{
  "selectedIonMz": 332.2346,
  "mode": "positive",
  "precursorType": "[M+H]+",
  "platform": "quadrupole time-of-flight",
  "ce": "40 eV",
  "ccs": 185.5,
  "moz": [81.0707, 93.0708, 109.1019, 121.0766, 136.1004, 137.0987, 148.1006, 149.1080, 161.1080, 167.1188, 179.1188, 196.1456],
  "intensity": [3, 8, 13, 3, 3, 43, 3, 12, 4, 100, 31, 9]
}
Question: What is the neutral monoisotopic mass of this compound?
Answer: 331.2260
Question: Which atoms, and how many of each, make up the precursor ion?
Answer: C19H30N3O2+
Question: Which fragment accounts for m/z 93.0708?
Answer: C7H9+
Question: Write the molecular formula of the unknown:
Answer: C19H29N3O2
Question: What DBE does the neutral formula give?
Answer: 7
Question: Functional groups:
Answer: amide, imidazole
Question: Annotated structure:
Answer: CCn1ccnc1C1OCCC1CNC(=O)C=C1CCC(C)CC1
